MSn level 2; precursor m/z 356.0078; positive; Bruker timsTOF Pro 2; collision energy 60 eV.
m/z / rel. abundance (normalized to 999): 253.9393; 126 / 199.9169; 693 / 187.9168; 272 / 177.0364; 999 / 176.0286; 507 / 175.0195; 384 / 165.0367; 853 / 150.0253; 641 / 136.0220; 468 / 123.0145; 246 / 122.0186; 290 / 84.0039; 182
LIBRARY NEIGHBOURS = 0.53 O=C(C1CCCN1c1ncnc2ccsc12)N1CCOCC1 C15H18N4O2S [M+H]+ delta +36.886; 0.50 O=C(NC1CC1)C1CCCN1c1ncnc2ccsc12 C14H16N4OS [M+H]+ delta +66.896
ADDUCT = [M+H]+
NEUTRAL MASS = 354.9990
FORMULA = C13H14BrN3O2S
FRAGMENTS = 253.9393 C8H5BrN3S+; 176.0286 C8H6N3S+; 150.0253 C7H6N2S+; 84.0039 C4H4S+
SMILES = O=C(COCC1CC1)Nc1cc(-c2ccc(Br)s2)n[nH]1
NAME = N-[3-(5-bromothiophen-2-yl)-1H-pyrazol-5-yl]-2-(cyclopropylmethoxy)acetamide
